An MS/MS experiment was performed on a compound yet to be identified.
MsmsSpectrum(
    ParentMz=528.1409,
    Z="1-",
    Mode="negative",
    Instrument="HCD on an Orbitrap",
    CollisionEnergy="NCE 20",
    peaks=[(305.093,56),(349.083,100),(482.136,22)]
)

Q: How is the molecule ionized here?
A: [M+HCOO]-
Q: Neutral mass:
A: 483.1430
Q: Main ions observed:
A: 482.136 C27H20N3O6-; 349.083 C19H13N2O5-; 305.093 C18H13N2O3-
Q: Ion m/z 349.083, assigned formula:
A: C19H13N2O5-
Q: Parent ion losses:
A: CH2O2 (formic acid from the adduct) to 482.136
Q: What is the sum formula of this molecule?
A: C27H21N3O6
Q: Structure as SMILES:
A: O=C(Cn1c(=O)n(Cc2ccc3c(c2)OCO3)c(=O)c2oc3ccccc3c21)NCc1ccccc1
